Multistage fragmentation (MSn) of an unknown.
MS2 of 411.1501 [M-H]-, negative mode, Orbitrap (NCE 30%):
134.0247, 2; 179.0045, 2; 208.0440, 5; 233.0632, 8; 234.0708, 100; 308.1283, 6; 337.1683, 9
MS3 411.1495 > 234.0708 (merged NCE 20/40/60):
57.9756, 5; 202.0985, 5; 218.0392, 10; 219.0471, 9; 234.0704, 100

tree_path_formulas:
C21H23N4O3S- -(C10H11NO2)-> C11H12N3OS-
1. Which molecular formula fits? C21H24N4O3S
2. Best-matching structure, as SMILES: C(=O)(CSc1nnc(Cc2ccc(OC)cc2)n1C)Nc1ccc(OCC)cc1
3. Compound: N-(4-ethoxyphenyl)-2-{[5-(4-methoxybenzyl)-4-methyl-4H-1,2,4-triazol-3-yl]sulfanyl}acetamide
